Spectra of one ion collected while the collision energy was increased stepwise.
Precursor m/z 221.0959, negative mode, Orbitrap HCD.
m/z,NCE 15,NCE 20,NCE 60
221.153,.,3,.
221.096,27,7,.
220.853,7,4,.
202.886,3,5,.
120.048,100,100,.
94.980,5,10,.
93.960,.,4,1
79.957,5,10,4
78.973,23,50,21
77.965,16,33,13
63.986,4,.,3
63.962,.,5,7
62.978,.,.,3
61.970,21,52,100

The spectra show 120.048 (C4H10NOS-) as the strongest signal at low energy, with 61.970 (NOS-) taking its place at high energy.
- Which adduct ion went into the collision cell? [M-H]-
- What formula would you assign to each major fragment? 120.048 C4H10NOS-; 61.970 NOS-
- Molecular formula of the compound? C8H18N2O3S
- SMILES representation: CCCCS(=N)(=O)CCC(N)C(=O)O
